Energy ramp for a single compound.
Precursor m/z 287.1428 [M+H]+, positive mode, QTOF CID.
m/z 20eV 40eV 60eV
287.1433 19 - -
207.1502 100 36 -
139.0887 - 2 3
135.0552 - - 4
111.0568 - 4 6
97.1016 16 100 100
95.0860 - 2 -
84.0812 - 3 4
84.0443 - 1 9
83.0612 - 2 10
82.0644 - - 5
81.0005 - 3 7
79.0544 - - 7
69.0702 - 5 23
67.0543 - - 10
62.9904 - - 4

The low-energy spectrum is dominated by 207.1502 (C12H19N2O+), the high-energy spectrum by 97.1016 (C7H13+).
Fragments: 207.1502 C12H19N2O+, 97.1016 C7H13+, 83.0612 C4H7N2+, 69.0702 C5H9+
Formula: C13H22N2O3S
Smiles: CCC1(c2nc(C(C)(C)S(C)(=O)=O)no2)CCCC1
Name: 5-(1-ethylcyclopentyl)-3-(2-methanesulfonylpropan-2-yl)-1,2,4-oxadiazole
